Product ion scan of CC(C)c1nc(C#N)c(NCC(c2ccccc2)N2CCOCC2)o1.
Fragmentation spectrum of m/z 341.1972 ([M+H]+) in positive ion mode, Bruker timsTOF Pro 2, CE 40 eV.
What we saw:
"135.0562","100"|"130.0659","86"|"88.0763","71"|"103.0552","67"|"157.0770","56"|"93.0089","41"|"142.0659","37"|"238.0982","33"|"115.0549","31"|"185.0717","30"|"158.0607","23"|"91.0546","22"|"239.1056","22"|"254.1295","21"|"118.0661","18"|"212.0829","15"
